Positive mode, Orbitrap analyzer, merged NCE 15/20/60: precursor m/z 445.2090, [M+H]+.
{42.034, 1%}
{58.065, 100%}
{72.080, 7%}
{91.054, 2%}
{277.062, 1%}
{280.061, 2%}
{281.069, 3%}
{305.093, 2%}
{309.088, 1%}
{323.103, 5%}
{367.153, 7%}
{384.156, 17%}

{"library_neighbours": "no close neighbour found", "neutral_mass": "444.2009", "candidate_formulas": "C21H36Cl2F2O3 (+1.7 ppm), C22H28N4O6 (+1.9 ppm), C16H30F2N4O8 (-3.3 ppm); 84 CHNOPSFCl formulas within 5 ppm", "formula": "C22H28N4O6", "diagnostic_ions": "58.065 = dimethyliminium", "class": "Anthraquinones", "groups": "ketone; phenol; aniline nitrogen; benzene ring", "smiles": "c1(NCC[N+](C)(C)[O-])ccc(NCC[N+](C)(C)[O-])c2c1C(=O)c1c(O)ccc(O)c1C2=O", "name": "Banoxantrone"}
